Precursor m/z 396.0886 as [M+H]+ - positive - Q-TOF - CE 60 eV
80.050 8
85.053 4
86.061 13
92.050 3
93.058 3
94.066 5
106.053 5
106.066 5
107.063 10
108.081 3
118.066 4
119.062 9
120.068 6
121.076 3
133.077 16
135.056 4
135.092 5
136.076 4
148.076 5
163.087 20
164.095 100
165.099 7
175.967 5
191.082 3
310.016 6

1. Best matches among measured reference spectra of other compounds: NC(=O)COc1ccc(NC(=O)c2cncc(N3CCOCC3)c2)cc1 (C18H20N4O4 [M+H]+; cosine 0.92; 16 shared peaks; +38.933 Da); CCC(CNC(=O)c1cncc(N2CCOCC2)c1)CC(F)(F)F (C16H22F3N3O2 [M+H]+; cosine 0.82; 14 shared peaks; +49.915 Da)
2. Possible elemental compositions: C18H19Cl2N3O3 (+2.5 ppm), C11H20F3N3O5S2 (+4.2 ppm), C17H10FN7O4 (+8.8 ppm); 174 CHNOPSFCl formulas within 10 ppm
3. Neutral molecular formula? C18H19Cl2N3O3
4. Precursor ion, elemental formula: C18H20Cl2N3O3+
5. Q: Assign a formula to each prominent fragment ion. 163.087 C9H11N2O+; 133.077 C8H9N2+; 86.061 C4H8NO+
6. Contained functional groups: amide; benzene ring; pyridine; morpholine; aryl chloride
7. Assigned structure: CCOc1c(Cl)cc(NC(=O)c2cncc(N3CCOCC3)c2)cc1Cl
